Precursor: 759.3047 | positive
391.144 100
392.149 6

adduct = [2M+Na]+
formula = C16H19F3N6O
instrument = Bruker timsTOF Pro 2
collision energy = 20/40/60 eV combined
